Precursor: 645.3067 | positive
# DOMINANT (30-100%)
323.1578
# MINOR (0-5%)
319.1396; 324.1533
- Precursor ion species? [2M+H]+
- Which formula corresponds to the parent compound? C17H20F2N2O2
- Unsaturation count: 8
- Instrument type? Bruker timsTOF Pro 2
- CE: 20 eV
- CCS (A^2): 251.2
